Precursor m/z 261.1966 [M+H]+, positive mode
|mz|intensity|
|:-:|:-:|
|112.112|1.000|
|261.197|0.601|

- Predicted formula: C16H24N2O
- Give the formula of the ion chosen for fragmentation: C16H25N2O+
- What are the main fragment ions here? 112.112 C7H14N+
- Any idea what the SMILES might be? c1(NC(=O)CN2CCCCCC2)c(C)cccc1C
- Name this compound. Pincainide
- Instrument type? Orbitrap ID-X
- Collision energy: 20% (normalized)
